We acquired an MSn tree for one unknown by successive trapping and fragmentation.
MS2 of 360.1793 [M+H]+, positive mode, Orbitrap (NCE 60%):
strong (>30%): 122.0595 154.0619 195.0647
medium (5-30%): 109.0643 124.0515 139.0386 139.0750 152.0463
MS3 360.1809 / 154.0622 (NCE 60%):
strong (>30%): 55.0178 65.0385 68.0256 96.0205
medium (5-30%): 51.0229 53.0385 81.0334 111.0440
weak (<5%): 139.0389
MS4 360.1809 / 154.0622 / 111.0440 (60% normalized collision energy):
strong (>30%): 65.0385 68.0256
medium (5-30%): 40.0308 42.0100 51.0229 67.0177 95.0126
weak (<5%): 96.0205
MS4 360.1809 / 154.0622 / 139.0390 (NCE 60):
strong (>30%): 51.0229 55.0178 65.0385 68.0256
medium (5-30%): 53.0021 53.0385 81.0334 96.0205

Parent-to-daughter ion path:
C20H26NO5+, minus C12H16NO2 gives C8H10O3+, minus C2H3O gives C6H7O2+
C20H26NO5+, minus C12H16NO2 gives C8H10O3+, minus CH3 gives C7H7O3+
Formula: C20H25NO5
Smiles: COc1cc(C(=O)Nc2cc(C)c(O)cc2C(C)C)cc(OC)c1OC
